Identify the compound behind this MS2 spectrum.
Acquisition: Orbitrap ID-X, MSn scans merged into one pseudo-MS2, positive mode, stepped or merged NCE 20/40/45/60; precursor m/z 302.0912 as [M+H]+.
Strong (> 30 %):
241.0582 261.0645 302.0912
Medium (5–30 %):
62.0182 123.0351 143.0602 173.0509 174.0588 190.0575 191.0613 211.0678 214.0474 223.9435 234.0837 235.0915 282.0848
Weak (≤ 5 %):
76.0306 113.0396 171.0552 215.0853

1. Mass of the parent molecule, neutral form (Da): 301.0838
2. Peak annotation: 282.0848 C13H11F3N3O+; 235.0915 C12H11F2N3+; 234.0837 C12H10F2N3+; 215.0853 C12H10FN3+; 123.0351 C6H4FN2+
3. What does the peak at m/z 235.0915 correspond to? C12H11F2N3+
4. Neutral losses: FH (hydrogen fluoride) to 282.0848
5. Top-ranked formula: C13H11F4N3O
6. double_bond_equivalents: 8
7. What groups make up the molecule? aniline nitrogen; benzene ring; pyrimidine
8. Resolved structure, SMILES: Cc1nc(Nc2ccc(OC(F)F)cc2)cc(C(F)F)n1
